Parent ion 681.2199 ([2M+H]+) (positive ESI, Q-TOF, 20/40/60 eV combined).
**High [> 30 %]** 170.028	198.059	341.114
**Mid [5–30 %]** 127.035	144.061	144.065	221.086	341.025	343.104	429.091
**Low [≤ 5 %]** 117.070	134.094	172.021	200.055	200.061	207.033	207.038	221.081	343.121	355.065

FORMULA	C16H18F2N2O2S
SMILES	CCC(NCc1cc(F)ccc1F)c1cccc(S(N)(=O)=O)c1
